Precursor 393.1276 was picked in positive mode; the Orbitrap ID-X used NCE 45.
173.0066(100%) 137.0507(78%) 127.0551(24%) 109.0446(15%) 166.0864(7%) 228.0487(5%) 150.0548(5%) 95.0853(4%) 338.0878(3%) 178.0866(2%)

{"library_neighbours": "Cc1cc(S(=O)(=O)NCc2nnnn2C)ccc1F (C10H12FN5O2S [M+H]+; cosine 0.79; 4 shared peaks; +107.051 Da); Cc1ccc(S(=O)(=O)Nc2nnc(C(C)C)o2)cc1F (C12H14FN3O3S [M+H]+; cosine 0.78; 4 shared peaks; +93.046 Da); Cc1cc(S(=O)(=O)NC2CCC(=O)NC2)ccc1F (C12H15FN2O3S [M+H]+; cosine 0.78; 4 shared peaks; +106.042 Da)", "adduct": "[M+H]+", "neutral_mass": "392.1206", "formula": "C19H21FN2O4S", "diagnostic_ions": "109.0446 = fluorobenzyl", "rdbe": "10", "smiles": "Cc1cc(S(=O)(=O)N2CC(Oc3cc(C)n(C4CC4)c(=O)c3)C2)ccc1F"}
